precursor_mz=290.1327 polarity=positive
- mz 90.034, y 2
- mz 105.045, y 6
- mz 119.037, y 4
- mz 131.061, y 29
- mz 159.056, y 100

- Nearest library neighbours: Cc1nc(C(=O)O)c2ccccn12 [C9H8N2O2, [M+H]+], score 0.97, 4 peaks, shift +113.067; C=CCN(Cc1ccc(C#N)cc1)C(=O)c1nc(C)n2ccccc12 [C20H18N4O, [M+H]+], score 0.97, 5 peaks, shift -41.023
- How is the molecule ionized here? [M+H]+
- Neutral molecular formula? C15H19N3OS
- Assign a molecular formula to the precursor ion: C15H20N3OS+
- Structure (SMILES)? Cc1nc(C(=O)N2CCSC(C)(C)C2)c2ccccn12
- MS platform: Bruker timsTOF Pro 2
- Collision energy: 40 eV
- Collision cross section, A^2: 166.7
